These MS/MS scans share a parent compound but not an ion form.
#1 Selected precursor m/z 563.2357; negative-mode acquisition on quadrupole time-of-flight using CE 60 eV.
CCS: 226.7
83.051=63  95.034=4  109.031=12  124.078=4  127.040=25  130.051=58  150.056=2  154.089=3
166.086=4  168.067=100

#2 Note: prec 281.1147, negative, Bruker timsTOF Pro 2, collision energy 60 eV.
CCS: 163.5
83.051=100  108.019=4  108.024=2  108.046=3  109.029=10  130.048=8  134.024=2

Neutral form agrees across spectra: 282.1215 from 563.2357 as [2M-H]-; 282.1220 from 281.1147 as [M-H]-.
1. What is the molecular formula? C13H18N2O5
2. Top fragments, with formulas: from the [M-H]- precursor, 109.029 C6H5O2-; 108.046 C6H6NO-; 83.051 C5H7O-
3. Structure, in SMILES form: Cc1onc(C)c1C(C)C(=O)N1CCOCC1C(=O)O
4. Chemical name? 4-[2-(3,5-dimethyl-1,2-oxazol-4-yl)propanoyl]morpholine-3-carboxylic acid
